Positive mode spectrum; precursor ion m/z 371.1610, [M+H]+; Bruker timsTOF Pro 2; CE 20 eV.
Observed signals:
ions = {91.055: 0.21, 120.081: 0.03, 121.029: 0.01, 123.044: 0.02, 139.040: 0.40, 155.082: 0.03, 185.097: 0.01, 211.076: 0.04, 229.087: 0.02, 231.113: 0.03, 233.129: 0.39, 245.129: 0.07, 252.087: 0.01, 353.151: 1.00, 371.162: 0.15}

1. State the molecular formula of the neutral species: C20H22N2O5
2. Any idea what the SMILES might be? Cc1oc(CN(C)C(=O)C2CC(=O)N(Cc3ccccc3)C2)cc1C(=O)O
3. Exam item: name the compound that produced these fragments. 5-{[1-(1-benzyl-5-oxopyrrolidin-3-yl)-N-methylformamido]methyl}-2-methylfuran-3-carboxylic acid
